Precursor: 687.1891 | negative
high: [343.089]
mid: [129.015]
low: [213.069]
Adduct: [2M-H]-
Formula: C18H14F2N2O3
Smiles: O=C(NCCOc1ccc(F)c(F)c1)c1cc2ccccc2c(=O)[nH]1
Name: N-[2-(3,4-difluorophenoxy)ethyl]-1-oxo-1,2-dihydroisoquinoline-3-carboxamide
Instrument: Bruker timsTOF Pro 2
Collision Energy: 20 eV
Ccs: 250.3
